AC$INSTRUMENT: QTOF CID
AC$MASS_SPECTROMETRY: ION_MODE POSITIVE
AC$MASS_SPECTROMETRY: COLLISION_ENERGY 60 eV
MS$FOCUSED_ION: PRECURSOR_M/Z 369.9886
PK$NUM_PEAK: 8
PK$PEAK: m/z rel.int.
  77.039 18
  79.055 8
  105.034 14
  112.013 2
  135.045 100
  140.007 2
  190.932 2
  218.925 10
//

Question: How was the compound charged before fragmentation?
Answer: [M+H]+
Question: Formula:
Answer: C15H10BrF2NO3
Question: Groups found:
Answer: amide; benzene ring; aryl fluoride; aryl bromide
Question: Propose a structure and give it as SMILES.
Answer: c1(Br)cc(F)c(C(=O)NCc2ccc3c(c2)OCO3)c(F)c1
